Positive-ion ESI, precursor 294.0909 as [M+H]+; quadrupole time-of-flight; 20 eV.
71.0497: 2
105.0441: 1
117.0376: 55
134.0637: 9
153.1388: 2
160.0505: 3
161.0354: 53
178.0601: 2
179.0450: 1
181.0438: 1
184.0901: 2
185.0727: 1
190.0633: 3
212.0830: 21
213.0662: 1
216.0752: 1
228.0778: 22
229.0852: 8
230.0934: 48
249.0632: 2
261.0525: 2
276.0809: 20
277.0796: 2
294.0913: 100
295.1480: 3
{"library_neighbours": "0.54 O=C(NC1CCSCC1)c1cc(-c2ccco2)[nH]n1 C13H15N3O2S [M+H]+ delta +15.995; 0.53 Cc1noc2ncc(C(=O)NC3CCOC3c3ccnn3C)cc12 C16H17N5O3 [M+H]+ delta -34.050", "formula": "C13H15N3O3S", "fragments": "276.0809 C13H14N3O2S+, 230.0934 C12H12N3O2+, 229.0852 C12H11N3O2+, 228.0778 C12H10N3O2+, 212.0830 C12H10N3O+, 161.0354 C8H5N2O2+, 134.0637 C5H12NOS+, 117.0376 C5H9OS+", "neutral_losses": "H2O (water) to 276.0809", "smiles": "C1(CNC(=O)c2cc(-c3ccco3)[nH]n2)(S(C)=O)CC1"}
